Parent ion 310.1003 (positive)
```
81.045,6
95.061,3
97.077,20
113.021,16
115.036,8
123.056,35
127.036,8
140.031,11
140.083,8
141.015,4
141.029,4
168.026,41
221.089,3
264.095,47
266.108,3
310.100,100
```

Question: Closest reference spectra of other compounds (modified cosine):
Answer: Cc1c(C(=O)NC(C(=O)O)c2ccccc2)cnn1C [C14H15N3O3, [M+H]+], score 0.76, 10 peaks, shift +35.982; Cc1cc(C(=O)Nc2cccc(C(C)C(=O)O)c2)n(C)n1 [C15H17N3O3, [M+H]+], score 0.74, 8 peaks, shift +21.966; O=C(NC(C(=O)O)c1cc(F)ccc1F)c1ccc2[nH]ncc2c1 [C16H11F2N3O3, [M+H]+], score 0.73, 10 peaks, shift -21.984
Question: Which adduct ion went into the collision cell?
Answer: [M+H]+
Question: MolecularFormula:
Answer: C14H13F2N3O3
Question: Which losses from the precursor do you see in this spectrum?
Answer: CH2O2 (formic acid (or H2O + CO)) to 264.095
Question: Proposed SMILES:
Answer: Cc1cc(C(=O)NC(C(=O)O)c2ccc(F)c(F)c2)n(C)n1
Question: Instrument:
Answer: Bruker timsTOF Pro 2
Question: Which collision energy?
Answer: 20/40/60 eV combined
Question: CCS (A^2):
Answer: 175.1
